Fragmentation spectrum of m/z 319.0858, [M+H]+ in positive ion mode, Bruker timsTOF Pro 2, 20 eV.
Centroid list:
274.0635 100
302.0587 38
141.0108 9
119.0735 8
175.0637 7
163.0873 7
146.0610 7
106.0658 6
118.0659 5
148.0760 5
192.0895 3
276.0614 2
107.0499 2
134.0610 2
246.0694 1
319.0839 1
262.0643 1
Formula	C16H15ClN2O3
Smiles	NC(=O)Cc1ccc(NC(=O)COc2ccc(Cl)cc2)cc1
Name	N-[4-(carbamoylmethyl)phenyl]-2-(4-chlorophenoxy)acetamide
